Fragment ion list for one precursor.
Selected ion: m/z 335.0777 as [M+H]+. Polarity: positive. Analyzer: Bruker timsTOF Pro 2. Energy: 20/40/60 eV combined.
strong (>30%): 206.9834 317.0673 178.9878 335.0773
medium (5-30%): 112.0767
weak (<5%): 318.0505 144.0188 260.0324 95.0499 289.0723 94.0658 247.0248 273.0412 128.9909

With [M+H]+ as the ion type, we get M = 335.0777 - 1.0073 = 334.0704.
formula_candidates=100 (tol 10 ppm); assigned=C14H14ClF3N2O2; error=+2.5 ppm; rdbe=7
Assign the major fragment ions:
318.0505 C14H12ClF3NO2+, loss of ammonia (H3N)
317.0673 C14H13ClF3N2O+, loss of water (H2O)
206.9834 C8H3ClF3O+, loss of C6H12N2O
178.9878 C7H3ClF3+, loss of C7H12N2O2
112.0767 C6H10NO+, loss of C8H5ClF3NO
Fragment-to-structure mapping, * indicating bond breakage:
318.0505 *C(=O)CCCC(*)CNC(=O)c1ccc(Cl)c(C(F)(F)F)c1
206.9834 *C(=O)c1ccc(Cl)c(C(F)(F)F)c1
178.9878 *c1ccc(Cl)c(C(F)(F)F)c1
112.0767 *CC1CCCC(=O)N1
Note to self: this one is O=C1CCCC(CNC(=O)c2ccc(Cl)c(C(F)(F)F)c2)N1, C14H14ClF3N2O2.
